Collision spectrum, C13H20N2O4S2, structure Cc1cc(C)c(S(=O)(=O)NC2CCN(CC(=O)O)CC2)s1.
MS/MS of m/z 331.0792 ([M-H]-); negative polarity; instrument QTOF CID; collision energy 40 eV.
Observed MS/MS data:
- above 30% of base peak: 111.0272 / 190.0001 / 230.0319 / 287.0911
- 5-30%: 110.0196 / 174.9890 / 177.0702 / 273.0736
Ion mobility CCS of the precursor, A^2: 175.5
